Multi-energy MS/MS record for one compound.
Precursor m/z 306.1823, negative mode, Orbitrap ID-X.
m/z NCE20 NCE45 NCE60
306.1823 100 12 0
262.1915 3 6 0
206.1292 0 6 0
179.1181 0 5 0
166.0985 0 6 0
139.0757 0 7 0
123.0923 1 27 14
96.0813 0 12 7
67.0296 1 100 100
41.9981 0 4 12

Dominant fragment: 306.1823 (C16H24N3O3-) at low energy, 67.0296 (C3H3N2-) at high energy.
Anyone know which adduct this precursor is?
[M-H]-
Which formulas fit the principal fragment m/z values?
123.0923 C7H11N2-, 96.0813 C6H10N-, 67.0296 C3H3N2-, 41.9981 CNO-
Formula:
C16H25N3O3
Annotated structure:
C1CCCCCC1(NC(=O)c1cnn(C(C)(C)C)c1)C(=O)O
